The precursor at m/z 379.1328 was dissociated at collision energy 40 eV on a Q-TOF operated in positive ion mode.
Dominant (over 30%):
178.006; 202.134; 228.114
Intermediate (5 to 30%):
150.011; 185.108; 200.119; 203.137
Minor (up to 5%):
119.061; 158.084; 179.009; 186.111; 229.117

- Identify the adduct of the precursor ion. [M+H]+
- Formula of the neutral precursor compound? C21H19ClN4O
- Output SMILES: C1(c2nc3ccccc3[nH]2)CCN(C(=O)c2cc3cc(Cl)ccc3[nH]2)CC1
